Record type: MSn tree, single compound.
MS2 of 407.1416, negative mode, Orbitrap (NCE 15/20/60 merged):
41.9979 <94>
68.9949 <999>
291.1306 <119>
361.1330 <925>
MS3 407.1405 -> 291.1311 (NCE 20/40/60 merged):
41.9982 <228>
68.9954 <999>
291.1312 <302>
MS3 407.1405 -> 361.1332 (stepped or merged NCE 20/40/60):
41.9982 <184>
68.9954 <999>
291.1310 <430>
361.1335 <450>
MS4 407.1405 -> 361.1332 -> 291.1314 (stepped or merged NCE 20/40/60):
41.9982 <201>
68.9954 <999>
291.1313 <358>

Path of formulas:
C15H21F6N2O4- -(C4H4O4)-> C11H17F6N2-
C15H21F6N2O4- -(CH2O2)-> C14H19F6N2O2- -(CHF3)-> C13H18F3N2O2-
1. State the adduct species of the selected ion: [M+HCOO]-
2. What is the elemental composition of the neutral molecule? C14H20F6N2O2
3. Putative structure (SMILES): CC1(C)CC(NC(=O)C(F)(F)F)CC(C)(CNC(=O)C(F)(F)F)C1
4. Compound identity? 2,2,2-trifluoro-N-({1,3,3-trimethyl-5-[(trifluoroacetyl)amino]cyclohexyl}methyl)acetamide
